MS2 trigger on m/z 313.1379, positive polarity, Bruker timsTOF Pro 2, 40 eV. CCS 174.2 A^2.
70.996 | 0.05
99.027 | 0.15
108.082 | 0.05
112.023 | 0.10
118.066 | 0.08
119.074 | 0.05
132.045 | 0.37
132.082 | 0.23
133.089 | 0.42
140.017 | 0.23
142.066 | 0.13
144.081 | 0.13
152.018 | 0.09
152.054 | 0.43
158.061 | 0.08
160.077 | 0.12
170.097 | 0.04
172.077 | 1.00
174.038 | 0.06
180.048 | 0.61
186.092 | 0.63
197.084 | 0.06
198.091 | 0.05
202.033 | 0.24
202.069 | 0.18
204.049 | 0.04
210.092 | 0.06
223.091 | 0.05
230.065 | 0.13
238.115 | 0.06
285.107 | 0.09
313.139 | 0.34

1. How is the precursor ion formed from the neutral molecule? [M+H]+
2. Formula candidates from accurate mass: C17H25ClOS (-2.7 ppm), C18H20N2OS (+3.2 ppm), C15H24N2OS2 (-7.6 ppm), C7H17F5N6O2 (-8.6 ppm), C15H16N6O2 (-9.1 ppm); 40 CHNOPSFCl formulas within 10 ppm
3. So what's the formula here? C18H20N2OS
4. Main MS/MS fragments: 202.033 C11H8NOS+; 180.048 C9H10NOS+; 152.054 C8H10NS+; 144.081 C10H10N+; 140.017 C6H6NOS+; 133.089 C9H11N+; 132.082 C9H10N+; 132.045 C8H6NO+
5. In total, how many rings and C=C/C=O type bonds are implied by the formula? 10
6. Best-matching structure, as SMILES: Cc1nc(CC2CC2)sc1C(=O)N1CCCc2ccccc21
